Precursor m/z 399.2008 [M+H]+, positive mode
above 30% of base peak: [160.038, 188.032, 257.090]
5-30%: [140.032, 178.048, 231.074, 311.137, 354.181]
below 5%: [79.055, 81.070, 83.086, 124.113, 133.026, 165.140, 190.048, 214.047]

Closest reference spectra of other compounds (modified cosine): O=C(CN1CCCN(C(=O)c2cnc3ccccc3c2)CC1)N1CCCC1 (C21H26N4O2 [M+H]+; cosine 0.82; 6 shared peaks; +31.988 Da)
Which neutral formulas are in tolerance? C14H31N4O7P (+1.2 ppm), C19H25F3N4O2 (+1.4 ppm), C18H35FO4S2 (-6.4 ppm), C18H33ClF2N2OS (-8.8 ppm); 87 CHNOPSFCl formulas within 10 ppm
So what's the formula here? C19H25F3N4O2
Annotate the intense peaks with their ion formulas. 354.181 C18H23F3N3O+, 311.137 C16H18F3N2O+, 257.090 C12H12F3N2O+, 188.032 C8H5F3NO+, 160.038 C7H5F3N+
Resolved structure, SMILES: Cc1ncc(C(F)(F)F)cc1C(=O)N1CCN(C2(C(N)=O)CCCCC2)CC1
MS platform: Bruker timsTOF Pro 2
Collision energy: 60 eV
CCS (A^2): 196.7
